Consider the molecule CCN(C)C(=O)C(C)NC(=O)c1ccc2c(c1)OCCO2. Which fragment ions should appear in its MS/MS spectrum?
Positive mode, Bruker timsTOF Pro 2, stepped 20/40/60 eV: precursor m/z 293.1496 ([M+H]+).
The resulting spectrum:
mass | Abundance | Annotation
----- | ----- | -----
163.039 | 100 | C9H7O3+
107.014 | 20 | C6H3O2+
234.077 | 13 | C12H12NO4+
135.045 | 8 | C8H7O2+
119.086 | 8 | 
91.054 | 7 | C7H7+
77.039 | 5 | C6H5+
